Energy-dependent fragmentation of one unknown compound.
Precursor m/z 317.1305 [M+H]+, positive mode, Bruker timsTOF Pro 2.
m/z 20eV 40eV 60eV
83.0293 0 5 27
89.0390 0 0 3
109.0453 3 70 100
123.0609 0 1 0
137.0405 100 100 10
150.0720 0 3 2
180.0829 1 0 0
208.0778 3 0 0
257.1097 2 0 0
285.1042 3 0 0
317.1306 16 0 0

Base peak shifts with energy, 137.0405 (C8H6FO+) first, then 109.0453 (C7H6F+) at the top of the ramp.
1. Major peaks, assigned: 137.0405 C8H6FO+; 109.0453 C7H6F+
2. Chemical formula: C17H17FN2O3
3. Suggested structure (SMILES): COC(=O)CN(C(=O)c1cc(C)cc(F)c1)c1cccc(C)n1
